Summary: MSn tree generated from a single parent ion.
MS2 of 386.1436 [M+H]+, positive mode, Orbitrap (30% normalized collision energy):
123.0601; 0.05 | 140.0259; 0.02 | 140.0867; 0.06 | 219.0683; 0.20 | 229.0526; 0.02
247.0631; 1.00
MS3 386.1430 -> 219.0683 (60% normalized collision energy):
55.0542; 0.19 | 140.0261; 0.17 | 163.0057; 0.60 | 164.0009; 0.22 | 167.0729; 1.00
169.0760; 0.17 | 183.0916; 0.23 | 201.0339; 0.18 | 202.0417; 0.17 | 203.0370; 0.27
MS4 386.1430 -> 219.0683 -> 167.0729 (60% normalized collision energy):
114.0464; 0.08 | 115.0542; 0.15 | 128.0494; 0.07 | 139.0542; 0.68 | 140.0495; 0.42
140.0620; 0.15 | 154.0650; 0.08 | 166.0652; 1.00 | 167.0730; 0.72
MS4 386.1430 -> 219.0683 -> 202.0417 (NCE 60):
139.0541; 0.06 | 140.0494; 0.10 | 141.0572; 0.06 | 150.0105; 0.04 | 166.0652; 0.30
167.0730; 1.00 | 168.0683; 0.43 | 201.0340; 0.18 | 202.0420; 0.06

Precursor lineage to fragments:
C21H22ClFN3O+ -(C9H10FNO)-> C12H12ClN2+ -(ClH3N)-> C12H9N+
C21H22ClFN3O+ -(C9H10FNO)-> C12H12ClN2+ -(H3N)-> C12H9ClN+
{"formula": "C21H21ClFN3O", "smiles": "N#Cc1cc(Cl)ccc1N1CCC(C(=O)NCCc2ccccc2F)CC1"}
